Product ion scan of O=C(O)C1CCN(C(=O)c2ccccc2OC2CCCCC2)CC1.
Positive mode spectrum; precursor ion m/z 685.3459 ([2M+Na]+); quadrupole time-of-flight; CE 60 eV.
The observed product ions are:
major: 354.168 [C19H25NNaO4+]. moderate: 272.089 [C13H15NNaO4+]. minor: 143.011 [C7H4NaO2+].
CCS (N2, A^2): 261.4
